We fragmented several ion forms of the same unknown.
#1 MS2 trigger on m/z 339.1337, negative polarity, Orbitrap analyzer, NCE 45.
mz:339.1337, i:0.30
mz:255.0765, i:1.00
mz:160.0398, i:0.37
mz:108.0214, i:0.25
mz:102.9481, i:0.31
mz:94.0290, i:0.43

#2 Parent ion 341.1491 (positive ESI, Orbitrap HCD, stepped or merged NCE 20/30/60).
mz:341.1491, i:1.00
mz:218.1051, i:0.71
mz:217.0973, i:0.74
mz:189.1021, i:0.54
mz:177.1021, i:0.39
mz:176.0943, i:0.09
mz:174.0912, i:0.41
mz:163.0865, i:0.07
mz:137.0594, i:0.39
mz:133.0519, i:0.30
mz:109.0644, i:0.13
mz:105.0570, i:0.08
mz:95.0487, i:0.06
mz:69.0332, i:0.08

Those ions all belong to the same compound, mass 340.1410 from 339.1337 as [M-H]-; 340.1418 from 341.1491 as [M+H]+.
1. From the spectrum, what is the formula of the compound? C19H20N2O4
2. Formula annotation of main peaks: from the [M+H]+ precursor, 218.1051 C12H14N2O2+; 217.0973 C12H13N2O2+; 189.1021 C11H13N2O+; 177.1021 C10H13N2O+; 174.0912 C11H12NO+
3. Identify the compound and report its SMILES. COc1ccc(OCC(=O)Nc2ccc(N3CCCC3=O)cc2)cc1
